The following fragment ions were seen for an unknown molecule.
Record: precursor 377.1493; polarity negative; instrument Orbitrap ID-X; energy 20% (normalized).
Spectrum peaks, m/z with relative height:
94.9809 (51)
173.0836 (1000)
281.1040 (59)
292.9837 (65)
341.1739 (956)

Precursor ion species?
[M+Cl]-
Neutral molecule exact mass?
342.1804
Can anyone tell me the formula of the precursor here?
C17H22ClN6O2-
For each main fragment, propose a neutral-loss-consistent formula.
341.1739 C17H21N6O2-; 173.0836 C9H9N4-
Formula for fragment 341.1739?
C17H21N6O2-
What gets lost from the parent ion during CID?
ClH (hydrogen chloride) to 341.1739
Identify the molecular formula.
C17H22N6O2
Unsaturation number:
10
functional_groups:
lactam, urea, benzene ring
Putative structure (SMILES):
Cc1nc(-c2cccc(NC(=O)NC(C)CN3CCCC3=O)c2)n[nH]1
